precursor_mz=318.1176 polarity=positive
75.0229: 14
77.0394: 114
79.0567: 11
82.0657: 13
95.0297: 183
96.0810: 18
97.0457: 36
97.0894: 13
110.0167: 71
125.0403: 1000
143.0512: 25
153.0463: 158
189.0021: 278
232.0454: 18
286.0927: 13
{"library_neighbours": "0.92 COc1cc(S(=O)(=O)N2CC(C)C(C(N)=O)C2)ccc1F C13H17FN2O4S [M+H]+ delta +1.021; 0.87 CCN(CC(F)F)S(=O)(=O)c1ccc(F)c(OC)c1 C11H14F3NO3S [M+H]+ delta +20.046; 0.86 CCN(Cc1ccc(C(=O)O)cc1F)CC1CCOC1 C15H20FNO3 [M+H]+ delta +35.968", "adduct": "[M+H]+", "formula": "C14H20FNO4S", "fragments": "189.0021 C7H6FO3S+, 153.0463 C4H11NO3S+, 125.0403 C7H6FO+, 110.0167 C6H3FO+, 97.0457 C6H6F+, 95.0297 C6H4F+", "smiles": "COc1cc(S(=O)(=O)N2CCCC(OC)CC2)ccc1F", "instrument": "Bruker timsTOF Pro 2", "collision_energy": "40 eV", "ccs": "165.2"}
